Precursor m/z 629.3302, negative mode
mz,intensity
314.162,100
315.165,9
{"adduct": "[2M-H]-", "neutral_mass": "315.1695", "formula": "C16H21N5O2", "precursor_ion": "C32H41N10O4-", "fragments": "314.162 C16H20N5O2-", "instrument": "Bruker timsTOF Pro 2", "collision_energy": "20 eV", "ccs": "249.5"}
